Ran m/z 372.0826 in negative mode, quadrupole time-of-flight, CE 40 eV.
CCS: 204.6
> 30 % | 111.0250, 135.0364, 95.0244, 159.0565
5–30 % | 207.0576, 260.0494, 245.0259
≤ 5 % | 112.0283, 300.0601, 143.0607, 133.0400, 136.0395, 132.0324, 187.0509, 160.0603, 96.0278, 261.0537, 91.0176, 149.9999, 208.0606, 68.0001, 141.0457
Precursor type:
[M-H]-
Assign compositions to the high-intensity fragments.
260.0494 C12H10N3O2S-; 111.0250 C6H4FO-
m/z 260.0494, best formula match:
C12H10N3O2S-
Empirical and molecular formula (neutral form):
C18H16FN3O3S
What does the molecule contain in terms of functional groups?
amide; methoxy; benzene ring; aryl fluoride
Compound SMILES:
COc1ccc(-c2nsc(NC(=O)C(C)Oc3ccccc3F)n2)cc1
